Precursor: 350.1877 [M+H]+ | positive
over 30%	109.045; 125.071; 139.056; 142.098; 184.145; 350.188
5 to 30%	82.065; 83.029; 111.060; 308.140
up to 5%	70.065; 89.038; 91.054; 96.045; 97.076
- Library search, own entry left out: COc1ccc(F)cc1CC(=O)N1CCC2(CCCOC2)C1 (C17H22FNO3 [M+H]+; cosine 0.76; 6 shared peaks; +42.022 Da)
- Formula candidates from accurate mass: C18H24FN3O3 (+0.7 ppm), C15H28ClF4NO (+2.5 ppm), C12H26F3N3O5 (-5.8 ppm); 37 CHNOPSFCl formulas within 10 ppm
- Neutral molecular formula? C18H24FN3O3
- Determine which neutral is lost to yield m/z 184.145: C9H7FO2
- What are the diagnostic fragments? 109.045 = fluorobenzyl
- Resolved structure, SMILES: COc1ccc(F)cc1CC(=O)N1CCC2C(C1)NC(=O)N2C(C)C
- Instrument: Bruker timsTOF Pro 2
- CE: 20/40/60 eV combined
- CCS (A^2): 175.8
